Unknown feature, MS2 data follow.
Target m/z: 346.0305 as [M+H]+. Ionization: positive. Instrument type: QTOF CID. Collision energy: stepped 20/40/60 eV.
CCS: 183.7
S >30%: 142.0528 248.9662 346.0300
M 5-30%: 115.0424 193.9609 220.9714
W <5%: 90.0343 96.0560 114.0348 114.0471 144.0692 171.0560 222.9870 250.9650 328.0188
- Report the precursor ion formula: C14H13BrN5O+
- Give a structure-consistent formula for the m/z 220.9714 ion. C9H6BrN2+
- Neutral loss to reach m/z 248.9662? C4H7N3
- What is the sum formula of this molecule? C14H12BrN5O
- Compute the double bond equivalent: 11
- Structure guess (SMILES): c1(NC(=O)c2ccc(-n3cc(Br)cn3)cc2)cnn(C)c1
